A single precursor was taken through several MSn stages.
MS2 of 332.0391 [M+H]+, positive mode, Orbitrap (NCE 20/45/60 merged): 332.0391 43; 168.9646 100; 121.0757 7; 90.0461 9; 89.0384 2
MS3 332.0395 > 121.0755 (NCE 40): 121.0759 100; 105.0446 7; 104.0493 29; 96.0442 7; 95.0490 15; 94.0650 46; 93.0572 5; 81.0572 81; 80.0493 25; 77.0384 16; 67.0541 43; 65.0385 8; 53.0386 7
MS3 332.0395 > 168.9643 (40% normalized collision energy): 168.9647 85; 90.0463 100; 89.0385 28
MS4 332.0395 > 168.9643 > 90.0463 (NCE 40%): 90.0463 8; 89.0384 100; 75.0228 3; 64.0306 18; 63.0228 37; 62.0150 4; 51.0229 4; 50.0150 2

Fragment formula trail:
C15H15BrN3O+ -(C8H6BrNO)-> C7H9N2+
C15H15BrN3O+ -(C8H9N3O)-> C7H6Br+ -(Br)-> C7H6+
From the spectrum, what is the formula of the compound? C15H14BrN3O. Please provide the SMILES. c1cc(Br)ccc1CNC(=O)c1cc2c(nn1)CCC2.
